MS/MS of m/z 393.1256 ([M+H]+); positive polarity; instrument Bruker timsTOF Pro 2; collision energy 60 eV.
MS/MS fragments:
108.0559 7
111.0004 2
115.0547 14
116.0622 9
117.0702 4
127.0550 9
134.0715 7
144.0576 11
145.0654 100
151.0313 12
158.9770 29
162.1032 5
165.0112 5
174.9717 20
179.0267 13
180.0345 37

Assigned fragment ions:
179.0267 C10H8ClO+, 174.9717 C7H5Cl2O+, 162.1032 C9H12N3+, 158.9770 C7H5Cl2+, 151.0313 C9H8Cl+, 145.0654 C10H9O+, 134.0715 C7H8N3+, 108.0559 C5H6N3+
Loss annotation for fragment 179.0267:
C9H15ClN4
Q: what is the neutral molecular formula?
C19H22Cl2N4O
Enter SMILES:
Clc1ccc2c(c1Cl)OCCCC2NC1CCN(c2ncccn2)CC1
